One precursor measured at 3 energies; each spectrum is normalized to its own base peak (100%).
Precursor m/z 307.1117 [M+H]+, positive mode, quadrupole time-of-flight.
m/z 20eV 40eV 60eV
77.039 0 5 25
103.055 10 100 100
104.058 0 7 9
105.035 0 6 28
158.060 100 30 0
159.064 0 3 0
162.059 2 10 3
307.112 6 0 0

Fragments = 158.060 C10H8NO+, 77.039 C6H5+
Formula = C15H18N2O3S
Smiles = c1(-c2ccccc2)cnc(CN(C)C2CCS(=O)(=O)C2)o1
